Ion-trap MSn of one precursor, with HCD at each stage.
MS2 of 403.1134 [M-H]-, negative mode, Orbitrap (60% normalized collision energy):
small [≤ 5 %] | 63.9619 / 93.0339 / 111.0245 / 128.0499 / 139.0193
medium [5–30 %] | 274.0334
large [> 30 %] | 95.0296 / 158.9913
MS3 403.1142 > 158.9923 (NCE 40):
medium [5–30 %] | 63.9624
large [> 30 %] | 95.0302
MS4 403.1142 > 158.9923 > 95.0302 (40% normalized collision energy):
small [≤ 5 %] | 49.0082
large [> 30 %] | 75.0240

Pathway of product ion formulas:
C20H20FN2O4S- -(C14H16N2O2)-> C6H4FO2S- -(O2S)-> C6H4F-
formula: C20H21FN2O4S
smiles: COCCCNC(=O)Cn1cc(S(=O)(=O)c2ccc(F)cc2)c2ccccc21
